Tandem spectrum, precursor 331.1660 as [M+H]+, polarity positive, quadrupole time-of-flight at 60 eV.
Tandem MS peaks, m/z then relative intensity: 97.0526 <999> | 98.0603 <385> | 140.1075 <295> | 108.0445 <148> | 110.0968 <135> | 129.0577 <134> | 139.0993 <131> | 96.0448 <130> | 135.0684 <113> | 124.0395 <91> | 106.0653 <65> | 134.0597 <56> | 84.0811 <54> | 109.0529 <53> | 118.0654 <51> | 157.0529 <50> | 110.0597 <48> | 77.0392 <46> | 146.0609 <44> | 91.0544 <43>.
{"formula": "C18H22N2O4", "name": "4-methyl-2-(2-methylpropyl)-N-[4-(oxetan-3-yloxy)phenyl]-1,3-oxazole-5-carboxamide", "smiles": "Cc1nc(CC(C)C)oc1C(=O)Nc1ccc(OC2COC2)cc1"}
